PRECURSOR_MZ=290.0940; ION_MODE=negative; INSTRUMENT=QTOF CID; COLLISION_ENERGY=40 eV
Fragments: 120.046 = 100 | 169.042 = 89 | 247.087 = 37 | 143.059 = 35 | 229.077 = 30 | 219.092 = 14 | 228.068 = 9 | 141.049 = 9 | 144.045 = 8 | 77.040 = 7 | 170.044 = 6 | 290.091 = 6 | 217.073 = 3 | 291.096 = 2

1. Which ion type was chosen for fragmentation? [M-H]-
2. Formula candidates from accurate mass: C12H16F3N3S (-1.5 ppm), C17H13N3O2 (+1.7 ppm), C10H18N3O5P (+9.9 ppm); 34 CHNOPSFCl formulas within 10 ppm
3. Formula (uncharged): C17H13N3O2
4. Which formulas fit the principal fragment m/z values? 247.087 C16H11N2O-, 229.077 C16H9N2-, 228.068 C16H8N2-, 219.092 C15H11N2-, 169.042 C10H5N2O-, 143.059 C9H7N2-, 120.046 C7H6NO-, 77.040 C6H5-
5. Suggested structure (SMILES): NC(=O)c1cccc(C(=O)Nc2cccc3ncccc23)c1
